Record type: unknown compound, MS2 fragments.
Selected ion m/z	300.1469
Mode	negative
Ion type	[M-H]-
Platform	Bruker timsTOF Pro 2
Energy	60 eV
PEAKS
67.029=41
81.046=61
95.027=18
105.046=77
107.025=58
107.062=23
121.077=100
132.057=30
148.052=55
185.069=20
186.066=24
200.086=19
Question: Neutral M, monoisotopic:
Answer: 301.1539
Question: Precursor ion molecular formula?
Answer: C15H18N5O2-
Question: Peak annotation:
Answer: 186.066 C10H8N3O-, 148.052 C7H6N3O-, 132.057 C7H6N3-, 121.077 C7H9N2-, 107.025 C5H3N2O-, 105.046 C6H5N2-, 81.046 C4H5N2-, 67.029 C3H3N2-
Question: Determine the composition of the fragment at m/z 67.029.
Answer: C3H3N2-
Question: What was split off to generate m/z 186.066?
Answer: C5H10N2O
Question: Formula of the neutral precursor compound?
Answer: C15H19N5O2
Question: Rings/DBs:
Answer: 9
Question: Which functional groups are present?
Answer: amide; pyrazole
Question: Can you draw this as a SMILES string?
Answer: CCc1nnc(C)cc1C(=O)NC1CCOC1c1ccn[nH]1
